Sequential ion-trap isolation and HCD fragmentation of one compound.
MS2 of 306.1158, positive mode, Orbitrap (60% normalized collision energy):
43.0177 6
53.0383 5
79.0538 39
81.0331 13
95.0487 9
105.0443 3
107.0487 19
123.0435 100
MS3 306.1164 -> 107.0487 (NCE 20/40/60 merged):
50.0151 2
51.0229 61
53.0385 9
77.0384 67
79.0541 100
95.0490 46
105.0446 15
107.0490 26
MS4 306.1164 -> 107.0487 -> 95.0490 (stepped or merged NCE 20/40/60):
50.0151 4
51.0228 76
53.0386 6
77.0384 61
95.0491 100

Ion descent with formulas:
C16H20NO3S+ -(C9H13NO2S)-> C7H7O+ -(C)-> C6H7O+
{"adduct": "[M+H]+", "formula": "C16H19NO3S", "smiles": "Cc1cc(C(=O)N2CCSC(c3ccco3)CC2)c(C)o1"}
